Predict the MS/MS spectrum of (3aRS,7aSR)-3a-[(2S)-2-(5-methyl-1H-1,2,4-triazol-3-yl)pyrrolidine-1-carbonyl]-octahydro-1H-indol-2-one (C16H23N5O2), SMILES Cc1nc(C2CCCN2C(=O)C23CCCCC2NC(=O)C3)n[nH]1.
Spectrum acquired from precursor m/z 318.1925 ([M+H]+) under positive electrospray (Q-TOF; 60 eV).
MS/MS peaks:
             m/z (Th)    relative abundance
              67.0550                    17
              70.0660                     7
              77.0393                    27
              78.0346                    15
              79.0548                    15
              81.0707                     5
              84.0563                    28
              91.0546                    22
              93.0702                    32
              95.0859                   100
              96.0448                     4
             103.0548                    13
             110.0966                     5
             121.0650                    38
             124.0874                     4
             134.0721                     7
             136.0873                    47
             138.0917                    28
Ion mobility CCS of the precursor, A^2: 171.1
